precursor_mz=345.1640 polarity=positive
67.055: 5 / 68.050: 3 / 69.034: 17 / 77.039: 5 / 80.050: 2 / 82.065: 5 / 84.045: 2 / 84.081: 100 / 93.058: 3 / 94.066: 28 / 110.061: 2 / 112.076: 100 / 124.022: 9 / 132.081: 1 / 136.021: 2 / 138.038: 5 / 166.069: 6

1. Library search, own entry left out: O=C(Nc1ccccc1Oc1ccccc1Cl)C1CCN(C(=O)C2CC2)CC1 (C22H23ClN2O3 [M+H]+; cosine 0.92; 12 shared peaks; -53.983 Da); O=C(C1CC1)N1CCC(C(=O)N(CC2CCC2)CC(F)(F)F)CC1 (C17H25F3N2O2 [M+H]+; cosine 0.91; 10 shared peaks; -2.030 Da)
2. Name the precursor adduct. [M+H]+
3. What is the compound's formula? C19H24N2O2S
4. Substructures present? amide; thioether; benzene ring; piperidine
5. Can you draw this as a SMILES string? C1CN(C(=O)C2CC2)CCC1C(=O)N1CCCSc2ccccc21
6. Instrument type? Bruker timsTOF Pro 2
7. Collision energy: 60 eV
8. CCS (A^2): 178.6
